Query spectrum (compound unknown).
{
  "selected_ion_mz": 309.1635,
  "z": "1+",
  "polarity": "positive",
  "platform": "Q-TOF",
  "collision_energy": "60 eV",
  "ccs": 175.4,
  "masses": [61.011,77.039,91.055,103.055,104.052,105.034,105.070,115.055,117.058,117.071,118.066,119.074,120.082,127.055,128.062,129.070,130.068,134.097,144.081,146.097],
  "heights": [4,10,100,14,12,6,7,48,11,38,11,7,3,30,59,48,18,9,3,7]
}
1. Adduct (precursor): [M+H]+
2. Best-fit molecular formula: C16H24N2O2S
3. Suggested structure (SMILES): CCC(CSC)NC(=O)NC1CCOC1c1ccccc1
4. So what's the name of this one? 3-[1-(methylsulfanyl)butan-2-yl]-1-(2-phenyloxolan-3-yl)urea
